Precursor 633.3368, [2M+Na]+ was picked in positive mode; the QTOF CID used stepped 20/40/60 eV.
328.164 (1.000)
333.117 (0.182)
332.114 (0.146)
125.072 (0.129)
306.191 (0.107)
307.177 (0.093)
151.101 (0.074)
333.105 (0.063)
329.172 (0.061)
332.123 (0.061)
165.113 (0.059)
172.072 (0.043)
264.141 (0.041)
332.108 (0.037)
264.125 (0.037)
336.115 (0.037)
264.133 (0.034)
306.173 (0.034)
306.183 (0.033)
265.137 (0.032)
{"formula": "C16H23N3O3", "precursor_ion": "C32H46N6NaO6+", "smiles": "CCCOc1cc(CNC(=O)C2CC(C)CC(=O)N2)ccn1", "name": "(2S,4S)-4-methyl-6-oxo-N-[(2-propoxypyridin-4-yl)methyl]piperidine-2-carboxamide"}
